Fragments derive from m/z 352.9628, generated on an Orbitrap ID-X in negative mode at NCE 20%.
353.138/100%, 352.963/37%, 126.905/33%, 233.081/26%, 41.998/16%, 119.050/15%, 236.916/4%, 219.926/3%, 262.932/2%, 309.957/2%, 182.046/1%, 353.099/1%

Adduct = [M-H]-
Formula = C9H11IN2O5
Fragments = 236.916 C4H2IN2O2-, 126.905 I-, 41.998 CNO-
